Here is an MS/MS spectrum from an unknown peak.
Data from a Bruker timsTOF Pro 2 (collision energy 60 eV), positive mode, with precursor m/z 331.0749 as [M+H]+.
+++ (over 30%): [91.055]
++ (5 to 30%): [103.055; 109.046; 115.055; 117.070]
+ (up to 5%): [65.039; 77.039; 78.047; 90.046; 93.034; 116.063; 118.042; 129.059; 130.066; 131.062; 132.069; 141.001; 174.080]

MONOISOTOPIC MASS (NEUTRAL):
330.0674
Formula, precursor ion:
C16H15N2O4S+
MS2 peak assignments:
174.080 C10H10N2O+; 132.069 C8H8N2+; 91.055 C7H7+
Which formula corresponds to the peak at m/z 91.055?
C7H7+
Determine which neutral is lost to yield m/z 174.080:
C6H5O3S
Notable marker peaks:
91.055 = benzyl/tropylium; 77.039 = phenyl
What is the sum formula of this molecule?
C16H14N2O4S
Write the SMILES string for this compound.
O=S(=O)(Cc1nnc(Cc2ccccc2)o1)c1ccc(O)cc1
Identify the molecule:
4-[(5-benzyl-1,3,4-oxadiazol-2-yl)methanesulfonyl]phenol
